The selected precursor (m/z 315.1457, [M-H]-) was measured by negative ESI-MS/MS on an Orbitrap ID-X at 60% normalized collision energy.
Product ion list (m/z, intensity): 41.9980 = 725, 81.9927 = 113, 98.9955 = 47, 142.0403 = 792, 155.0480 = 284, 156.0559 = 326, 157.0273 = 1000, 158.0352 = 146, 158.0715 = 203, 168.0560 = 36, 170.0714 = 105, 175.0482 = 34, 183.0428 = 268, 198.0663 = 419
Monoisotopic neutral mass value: 316.1535
State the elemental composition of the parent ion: C16H19N4O3-
Can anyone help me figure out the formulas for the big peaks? 198.0663 C11H8N3O-, 157.0273 C8H3N3O-, 156.0559 C9H6N3-, 142.0403 C8H4N3-, 41.9980 CNO-
What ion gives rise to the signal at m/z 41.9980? CNO-
m/z 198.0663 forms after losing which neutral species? C5H11NO2
Key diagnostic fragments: 41.9980 = cyanate
Determine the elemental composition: C16H20N4O3
Unsaturation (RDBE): 9
Functional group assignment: lactam; aniline nitrogen; nitrile; carbamate; benzene ring
Annotation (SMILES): c12ccc(C#N)cc1NC(C)C(NC(=O)OC(C)(C)C)C(=O)N2
